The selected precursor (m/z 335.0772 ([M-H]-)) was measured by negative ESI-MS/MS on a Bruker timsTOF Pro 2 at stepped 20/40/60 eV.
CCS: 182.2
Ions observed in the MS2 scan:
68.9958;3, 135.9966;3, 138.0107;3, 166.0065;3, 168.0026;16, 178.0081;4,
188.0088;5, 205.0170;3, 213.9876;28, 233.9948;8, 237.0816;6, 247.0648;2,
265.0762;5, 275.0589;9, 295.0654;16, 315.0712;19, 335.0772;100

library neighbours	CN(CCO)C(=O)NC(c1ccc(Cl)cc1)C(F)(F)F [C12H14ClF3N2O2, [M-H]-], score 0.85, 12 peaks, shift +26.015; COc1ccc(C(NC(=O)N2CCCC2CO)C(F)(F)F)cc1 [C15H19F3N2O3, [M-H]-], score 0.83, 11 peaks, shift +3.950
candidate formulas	C11H13N8O3P (-1.0 ppm), C14H16ClF3N2O2 (-2.3 ppm), C16H20Cl2F2O (-4.3 ppm), C12H18ClFN4O2S (+6.5 ppm); 96 CHNOPSFCl formulas within 10 ppm
formula	C14H16ClF3N2O2
fragments	315.0712 C14H14ClF2N2O2-, 295.0654 C14H13ClFN2O2-, 275.0589 C14H12ClN2O2-, 213.9876 C9H3ClF2NO-, 168.0026 C8H4ClFN-
neutral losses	FH (hydrogen fluoride) to 315.0712
groups	alcohol; urea; benzene ring; pyrrolidine; trifluoromethyl; aryl chloride
smiles	O=C(NC(c1ccc(Cl)cc1)C(F)(F)F)N1CCCC1CO
